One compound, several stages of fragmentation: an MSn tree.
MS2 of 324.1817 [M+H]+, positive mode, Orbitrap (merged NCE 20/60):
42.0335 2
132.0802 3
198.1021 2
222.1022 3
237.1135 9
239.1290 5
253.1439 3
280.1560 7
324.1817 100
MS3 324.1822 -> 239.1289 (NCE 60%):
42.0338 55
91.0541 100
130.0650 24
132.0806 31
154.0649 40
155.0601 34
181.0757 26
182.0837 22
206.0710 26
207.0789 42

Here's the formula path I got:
C18H22N5O+ -(C4H7NO)-> C14H15N4+
formula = C18H21N5O
smiles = Cc1ccc(-n2nc3c(N4CCOCC4)nnc(C)c3c2C)cc1
